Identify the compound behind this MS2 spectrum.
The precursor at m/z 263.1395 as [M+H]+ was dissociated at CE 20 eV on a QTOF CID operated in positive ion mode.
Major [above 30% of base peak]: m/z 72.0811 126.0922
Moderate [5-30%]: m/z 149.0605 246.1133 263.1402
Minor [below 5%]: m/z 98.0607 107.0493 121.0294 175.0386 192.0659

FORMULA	C14H18N2O3
SMILES	CN(C(=O)CCOc1ccc(C(N)=O)cc1)C1CC1
